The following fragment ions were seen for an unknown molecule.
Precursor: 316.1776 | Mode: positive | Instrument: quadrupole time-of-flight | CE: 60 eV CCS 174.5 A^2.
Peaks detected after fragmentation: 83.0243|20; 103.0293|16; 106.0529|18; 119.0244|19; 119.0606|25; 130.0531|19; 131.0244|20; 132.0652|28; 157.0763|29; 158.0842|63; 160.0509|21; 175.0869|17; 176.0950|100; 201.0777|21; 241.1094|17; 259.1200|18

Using [M+H]+, the arithmetic 316.1776 - 1.0073 gives 315.1703 Da for M.
Against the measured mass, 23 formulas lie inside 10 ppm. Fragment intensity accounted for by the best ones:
C13H22FN5O3 -1.1 ppm, 61%
C16H21N5O2 +2.5 ppm, 100%
C14H26N3O3P -2.7 ppm, 69%
C11H22ClN9 +5.2 ppm, 61%
C13H25N5O2S -8.2 ppm, 42%
Going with C16H21N5O2 here - most fragments fit it, +2.5 ppm off, RDBE 9.
Fragments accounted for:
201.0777 C10H9N4O+, loss of C6H13NO
160.0509 C8H6N3O+, loss of C8H16N2O
158.0842 C10H10N2+, loss of C6H12N3O2
157.0763 C10H9N2+, loss of C6H13N3O2
119.0606 C7H7N2+, loss of C9H15N3O2
Structure: Cc1noc(-c2cccnc2N2CCC3OCCN(C)C3C2)n1 (C16H21N5O2).
